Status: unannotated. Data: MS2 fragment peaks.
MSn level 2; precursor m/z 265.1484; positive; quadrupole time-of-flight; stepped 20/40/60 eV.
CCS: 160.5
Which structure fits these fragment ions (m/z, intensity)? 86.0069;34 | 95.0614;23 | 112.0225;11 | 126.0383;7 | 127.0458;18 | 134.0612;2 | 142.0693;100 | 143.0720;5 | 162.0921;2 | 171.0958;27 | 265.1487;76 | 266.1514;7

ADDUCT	[M+H]+
PRECURSOR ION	C13H21N4S+
FORMULA	C13H20N4S
GROUPS	secondary amine; pyrazole; thiazole
SMILES	CC(NCc1cnc(C(C)(C)C)s1)c1cn[nH]c1
NAME	[(2-tert-butyl-1,3-thiazol-5-yl)methyl][1-(1H-pyrazol-4-yl)ethyl]amine
